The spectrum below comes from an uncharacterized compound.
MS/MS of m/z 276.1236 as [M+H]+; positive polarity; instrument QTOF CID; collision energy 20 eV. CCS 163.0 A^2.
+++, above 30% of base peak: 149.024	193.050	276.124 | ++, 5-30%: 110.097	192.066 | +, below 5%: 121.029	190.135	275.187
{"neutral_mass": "275.1158", "precursor_ion": "C15H18NO4+", "fragments": "193.050 C10H9O4+, 149.024 C8H5O3+, 110.097 C7H12N+", "formula": "C15H17NO4", "rdbe": "8", "groups": "carboxylic acid, amide, benzene ring, morpholine", "smiles": "O=C(O)c1cccc(C(=O)N2CCOC3CCCC32)c1"}
